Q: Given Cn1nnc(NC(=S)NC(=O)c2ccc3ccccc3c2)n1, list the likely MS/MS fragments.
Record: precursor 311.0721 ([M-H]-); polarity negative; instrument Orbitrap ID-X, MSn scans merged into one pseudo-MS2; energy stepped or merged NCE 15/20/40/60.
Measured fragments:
TALL, > 30 %: [41.9983 [CNO-] 57.9755 [CNS-] 170.0604 [C11H8NO-] 195.0559]
MEDIUM, 5–30 %: [240.0360 240.0600 251.0936]
SHORT, ≤ 5 %: [66.0092 [C2N3-] 83.9788 [C2N2S-] 152.0503 [C11H6N-] 283.0652]
